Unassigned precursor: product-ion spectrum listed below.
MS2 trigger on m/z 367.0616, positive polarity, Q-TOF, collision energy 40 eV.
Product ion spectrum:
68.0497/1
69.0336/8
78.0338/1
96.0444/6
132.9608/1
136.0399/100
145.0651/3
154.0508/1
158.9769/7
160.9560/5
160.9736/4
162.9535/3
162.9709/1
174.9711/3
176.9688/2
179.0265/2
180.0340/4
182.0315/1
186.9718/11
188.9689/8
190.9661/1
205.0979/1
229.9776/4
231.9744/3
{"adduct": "[M+H]+", "neutral_mass": "366.0538", "formula": "C17H16Cl2N2O3", "smiles": "C1CC1c1cc(C(=O)N2CCC(Oc3ccc(Cl)c(Cl)c3)C2)no1"}
